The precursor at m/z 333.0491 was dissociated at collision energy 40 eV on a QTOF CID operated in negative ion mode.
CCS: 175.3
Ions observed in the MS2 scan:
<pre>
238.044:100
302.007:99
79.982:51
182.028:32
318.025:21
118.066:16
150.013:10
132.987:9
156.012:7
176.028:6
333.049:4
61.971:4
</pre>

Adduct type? [M-H]-. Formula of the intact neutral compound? C14H14N4O2S2. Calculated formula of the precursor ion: C14H13N4O2S2-. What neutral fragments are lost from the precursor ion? CH3 (a methyl radical) to 318.025. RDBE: 10. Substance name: 3-[1-({thieno[3,2-d]pyrimidin-4-yl}amino)ethyl]benzene-1-sulfonamide. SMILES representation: CC(Nc1ncnc2ccsc12)c1cccc(S(N)(=O)=O)c1.
